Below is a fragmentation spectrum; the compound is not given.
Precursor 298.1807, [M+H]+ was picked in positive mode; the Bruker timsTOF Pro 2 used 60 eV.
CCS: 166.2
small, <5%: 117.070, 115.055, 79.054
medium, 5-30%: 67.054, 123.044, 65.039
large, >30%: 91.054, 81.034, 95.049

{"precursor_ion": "C19H24NO2+", "fragments": "123.044 C7H7O2+; 117.070 C9H9+; 115.055 C9H7+; 95.049 C6H7O+; 91.054 C7H7+; 81.034 C5H5O+; 67.054 C5H7+; 65.039 C5H5+", "formula": "C19H23NO2", "rdbe": "9", "groups": "amide; benzene ring; furan", "smiles": "O=C(CCc1ccoc1)NC1(Cc2ccccc2)CCCC1"}
